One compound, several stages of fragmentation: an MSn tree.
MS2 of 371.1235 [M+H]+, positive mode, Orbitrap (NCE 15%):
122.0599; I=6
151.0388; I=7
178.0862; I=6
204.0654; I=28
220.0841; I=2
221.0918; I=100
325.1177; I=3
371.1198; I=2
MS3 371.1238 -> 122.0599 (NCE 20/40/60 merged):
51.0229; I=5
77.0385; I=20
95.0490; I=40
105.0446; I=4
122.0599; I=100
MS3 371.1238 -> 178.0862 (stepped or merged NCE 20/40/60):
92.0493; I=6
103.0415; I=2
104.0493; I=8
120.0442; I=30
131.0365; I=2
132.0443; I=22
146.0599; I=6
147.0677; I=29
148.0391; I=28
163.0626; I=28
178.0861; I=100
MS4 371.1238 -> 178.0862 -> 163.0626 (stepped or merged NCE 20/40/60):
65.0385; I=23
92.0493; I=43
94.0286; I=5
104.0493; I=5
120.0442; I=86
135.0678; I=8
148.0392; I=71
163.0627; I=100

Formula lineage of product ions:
C19H19N2O6+ -(C12H11NO5)-> C7H8NO+
C19H19N2O6+ -(C9H7NO4)-> C10H12NO2+ -(CH3)-> C9H9NO2+
Assigned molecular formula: C19H18N2O6. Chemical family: Organic acids and derivatives > Carboxylic acids and derivatives. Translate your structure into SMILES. COc1ccc(OC)c2[nH]c(C(=O)NC(C(=O)O)c3ccc(O)cc3)cc12. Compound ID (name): (2R)-(((4,7-dimethoxy-1H-indol-2-yl)carbonyl)amino)(4-hydroxyphenyl)ethanoic acid.
